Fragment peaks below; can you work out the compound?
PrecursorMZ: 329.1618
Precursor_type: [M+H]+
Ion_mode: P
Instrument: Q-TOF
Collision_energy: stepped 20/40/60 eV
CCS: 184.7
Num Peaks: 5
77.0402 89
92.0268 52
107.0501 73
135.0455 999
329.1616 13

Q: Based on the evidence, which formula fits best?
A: C17H20N4O3
Q: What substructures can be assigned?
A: amide; methoxy; benzene ring; pyrimidine
Q: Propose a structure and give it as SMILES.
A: CCc1ncncc1C(=O)NCCNC(=O)c1ccc(OC)cc1
